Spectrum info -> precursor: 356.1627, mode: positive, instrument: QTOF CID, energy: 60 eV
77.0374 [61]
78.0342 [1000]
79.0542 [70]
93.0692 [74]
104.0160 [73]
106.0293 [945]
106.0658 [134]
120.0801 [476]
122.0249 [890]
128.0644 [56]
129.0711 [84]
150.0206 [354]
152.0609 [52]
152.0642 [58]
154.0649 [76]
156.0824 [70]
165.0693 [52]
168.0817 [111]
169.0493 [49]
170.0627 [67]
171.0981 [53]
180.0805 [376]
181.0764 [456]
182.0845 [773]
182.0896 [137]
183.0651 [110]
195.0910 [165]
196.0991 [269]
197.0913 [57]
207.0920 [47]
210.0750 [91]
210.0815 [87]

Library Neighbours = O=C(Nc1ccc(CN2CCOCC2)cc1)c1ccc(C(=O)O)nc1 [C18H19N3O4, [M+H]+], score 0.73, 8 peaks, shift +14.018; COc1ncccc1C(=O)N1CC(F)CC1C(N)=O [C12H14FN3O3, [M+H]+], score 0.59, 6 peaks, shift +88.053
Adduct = [M+H]+
Neutral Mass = 355.1532
Candidate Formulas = C11H26ClN7O2S (-0.8 ppm), C19H21N3O4 (+6.2 ppm), C9H22F5N7S (-6.6 ppm), C14H30NO5PS (-7.9 ppm); 56 CHNOPSFCl formulas within 10 ppm
Formula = C19H21N3O4
Fragments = 122.0249 C6H4NO2+; 106.0293 C6H4NO+; 78.0342 C5H4N+
Smiles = Cc1ccc(CN2CCOCC2)cc1NC(=O)c1ccc(C(=O)O)nc1
